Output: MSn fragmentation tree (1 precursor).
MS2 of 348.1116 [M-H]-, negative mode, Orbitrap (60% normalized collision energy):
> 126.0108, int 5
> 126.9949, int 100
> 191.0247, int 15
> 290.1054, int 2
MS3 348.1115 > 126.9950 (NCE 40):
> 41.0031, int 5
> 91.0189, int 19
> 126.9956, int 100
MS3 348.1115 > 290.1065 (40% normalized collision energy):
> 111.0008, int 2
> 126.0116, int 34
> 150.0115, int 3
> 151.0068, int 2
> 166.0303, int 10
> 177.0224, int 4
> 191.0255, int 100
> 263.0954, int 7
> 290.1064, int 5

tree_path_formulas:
C17H19ClN3O3- -(C11H15N3O2)-> C6H4ClO-
C17H19ClN3O3- -(C2H2O2)-> C15H17ClN3O-
Question: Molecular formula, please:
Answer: C17H20ClN3O3
Question: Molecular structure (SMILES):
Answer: O=C(COc1ccc(Cl)cc1)Nc1cnn(CC2CCOCC2)c1
